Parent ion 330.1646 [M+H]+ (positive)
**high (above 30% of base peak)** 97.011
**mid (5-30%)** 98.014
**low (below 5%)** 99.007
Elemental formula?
C18H23N3OS
Can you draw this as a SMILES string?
CC1CN(C2CC2)CC1NC(=O)c1cccn1Cc1cccs1
Name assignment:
N-(1-cyclopropyl-4-methylpyrrolidin-3-yl)-1-[(thiophen-2-yl)methyl]-1H-pyrrole-2-carboxamide
Instrument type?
Bruker timsTOF Pro 2
CE:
60 eV
Collision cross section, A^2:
174.4
